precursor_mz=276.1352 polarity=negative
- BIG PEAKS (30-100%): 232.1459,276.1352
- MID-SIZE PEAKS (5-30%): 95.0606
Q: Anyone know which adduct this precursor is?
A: [M-H]-
Q: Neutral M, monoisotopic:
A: 277.1426
Q: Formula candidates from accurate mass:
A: C14H19N3O3 (-0.6 ppm), C9H20ClN7O (+2.5 ppm), C8H20N7O2P (+3.1 ppm), C12H16FN7 (-9.5 ppm); 12 CHNOPSFCl formulas within 10 ppm
Q: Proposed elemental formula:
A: C14H19N3O3
Q: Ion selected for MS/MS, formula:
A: C14H18N3O3-
Q: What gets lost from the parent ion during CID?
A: CO2 (carbon dioxide) to 232.1459
Q: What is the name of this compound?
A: rac-(3aR,6aS)-1-(1,4-dimethyl-1H-pyrazole-5-carbonyl)-octahydrocyclopenta[b]pyrrole-3a-carboxylic acid
Q: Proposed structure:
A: N1(C(=O)c2c(C)cnn2C)CCC2(C(=O)O)CCCC12
Q: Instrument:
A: Bruker timsTOF Pro 2
Q: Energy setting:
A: 20 eV
Q: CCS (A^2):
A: 189.6
